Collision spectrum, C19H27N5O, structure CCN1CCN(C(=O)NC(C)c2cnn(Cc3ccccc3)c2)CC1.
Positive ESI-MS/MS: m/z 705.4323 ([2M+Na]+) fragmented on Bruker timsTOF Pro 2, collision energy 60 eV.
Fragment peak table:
**DOMINANT (over 30%)** 364.2107
**INTERMEDIATE (5 to 30%)** 250.0949
